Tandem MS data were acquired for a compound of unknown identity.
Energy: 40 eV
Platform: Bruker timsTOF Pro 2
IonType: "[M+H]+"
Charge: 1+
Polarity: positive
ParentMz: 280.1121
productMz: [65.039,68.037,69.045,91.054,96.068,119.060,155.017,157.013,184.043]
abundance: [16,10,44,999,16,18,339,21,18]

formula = C13H17N3O2S
smiles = Cc1ccc(S(=O)(=O)NCCCn2ccnc2)cc1
name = N-[3-(1H-imidazol-1-yl)propyl]-4-methylbenzene-1-sulfonamide
